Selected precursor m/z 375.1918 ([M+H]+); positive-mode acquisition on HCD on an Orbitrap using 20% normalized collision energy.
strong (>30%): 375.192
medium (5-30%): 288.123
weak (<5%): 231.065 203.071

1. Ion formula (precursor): C20H27N2O5+
2. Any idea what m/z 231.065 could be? C13H11O4+
3. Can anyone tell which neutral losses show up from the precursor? C4H9NO (morpholine) to 288.123
4. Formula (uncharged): C20H26N2O5
5. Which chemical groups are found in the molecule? amide, phenol, tertiary amine, benzene ring, morpholine
6. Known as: 2-(7-hydroxy-4,8-dimethyl-2-oxo-2H-chromen-3-yl)-N-[3-(4-morpholinyl)propyl]acetamide
7. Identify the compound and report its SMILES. Cc1c(CC(=O)NCCCN2CCOCC2)c(=O)oc2c(C)c(O)ccc12
